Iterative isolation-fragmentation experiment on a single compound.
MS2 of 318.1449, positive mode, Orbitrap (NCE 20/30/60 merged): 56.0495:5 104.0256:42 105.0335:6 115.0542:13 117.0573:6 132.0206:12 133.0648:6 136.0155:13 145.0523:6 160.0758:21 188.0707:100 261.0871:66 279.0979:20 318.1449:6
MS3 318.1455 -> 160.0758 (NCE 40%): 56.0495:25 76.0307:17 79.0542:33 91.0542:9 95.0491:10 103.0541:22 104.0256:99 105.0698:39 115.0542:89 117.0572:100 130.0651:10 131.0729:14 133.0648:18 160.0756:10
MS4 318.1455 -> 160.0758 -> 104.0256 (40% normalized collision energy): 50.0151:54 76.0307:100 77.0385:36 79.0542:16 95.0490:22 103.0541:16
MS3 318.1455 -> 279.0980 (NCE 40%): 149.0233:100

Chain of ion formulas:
C16H20N3O4+ -(C6H10N2O3)-> C10H10NO+ -(C3H6N)-> C7H4O+
What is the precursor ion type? [M+H]+. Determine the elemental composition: C16H19N3O4. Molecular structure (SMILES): NC(=O)C1CN(C(=O)c2ccc(C(=O)NC3CC3)cc2)CCO1.
